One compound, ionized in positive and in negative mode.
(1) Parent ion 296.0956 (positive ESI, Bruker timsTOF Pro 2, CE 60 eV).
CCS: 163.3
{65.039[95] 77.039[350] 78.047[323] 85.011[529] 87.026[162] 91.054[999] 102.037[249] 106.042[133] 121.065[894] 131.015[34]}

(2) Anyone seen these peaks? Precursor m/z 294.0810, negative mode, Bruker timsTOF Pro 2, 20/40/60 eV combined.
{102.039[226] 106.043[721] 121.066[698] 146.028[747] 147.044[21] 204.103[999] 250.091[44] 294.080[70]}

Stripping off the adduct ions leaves 295.0883 from 296.0956 as [M+H]+, 295.0883 from 294.0810 as [M-H]-.
State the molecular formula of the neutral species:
C14H17NO4S
Major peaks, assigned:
from the [M+H]+ precursor, 121.065 C8H9O+; 91.054 C7H7+; 85.011 C4H5S+; 78.047 C6H6+; 77.039 C6H5+
Inferred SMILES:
COc1cccc(CC(=O)NC2(C(=O)O)CCSC2)c1
